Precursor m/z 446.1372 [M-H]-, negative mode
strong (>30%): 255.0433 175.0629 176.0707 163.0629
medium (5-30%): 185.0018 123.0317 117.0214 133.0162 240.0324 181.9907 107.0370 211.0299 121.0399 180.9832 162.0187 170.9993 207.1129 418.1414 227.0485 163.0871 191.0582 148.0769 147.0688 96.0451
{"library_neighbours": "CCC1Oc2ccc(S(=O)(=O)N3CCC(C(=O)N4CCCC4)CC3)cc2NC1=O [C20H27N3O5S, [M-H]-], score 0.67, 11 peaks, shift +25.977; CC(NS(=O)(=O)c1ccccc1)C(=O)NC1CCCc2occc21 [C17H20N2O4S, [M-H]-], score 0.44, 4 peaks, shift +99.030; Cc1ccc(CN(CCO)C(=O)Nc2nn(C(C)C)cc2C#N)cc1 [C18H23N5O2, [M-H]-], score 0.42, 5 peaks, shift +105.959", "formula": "C21H25N3O6S", "fragments": "255.0433 C10H11N2O4S-, 176.0707 C10H10NO2-, 163.0629 C9H9NO2-", "groups": "amide; lactam; sulfonamide; benzene ring; piperidine; furan", "smiles": "N1(S(=O)(=O)c2ccc3c(c2)NC(=O)C(CC)O3)CCC(C(=O)NCc2ccco2)CC1", "name": "1-[(2-ETHYL-3-OXO-3,4-DIHYDRO-2H-1,4-BENZOXAZIN-6-YL)SULFONYL]-N-[(FURAN-2-YL)METHYL]PIPERIDINE-4-CARBOXAMIDE", "instrument": "Orbitrap ID-X", "collision_energy": "NCE 60"}
